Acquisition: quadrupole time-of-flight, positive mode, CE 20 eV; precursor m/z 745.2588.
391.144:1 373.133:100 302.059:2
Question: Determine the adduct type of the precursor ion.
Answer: [2M+H]+
Question: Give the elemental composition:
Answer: C18H20N4O3S
